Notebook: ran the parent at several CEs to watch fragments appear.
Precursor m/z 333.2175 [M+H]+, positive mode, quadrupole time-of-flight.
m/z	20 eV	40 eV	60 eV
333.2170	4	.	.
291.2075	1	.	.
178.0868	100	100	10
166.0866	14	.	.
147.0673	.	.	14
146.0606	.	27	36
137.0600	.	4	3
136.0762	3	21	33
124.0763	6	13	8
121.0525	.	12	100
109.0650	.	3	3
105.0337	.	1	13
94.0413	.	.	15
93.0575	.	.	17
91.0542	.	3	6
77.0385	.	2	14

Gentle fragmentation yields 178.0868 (C10H12NO2+) as the main ion, while stronger fragmentation makes 121.0525 (C7H7NO+) the main ion.
FORMULA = C19H28N2O3
SMILES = COc1ccc(CNC(=O)CC2CCCCCC2)cc1NC(C)=O
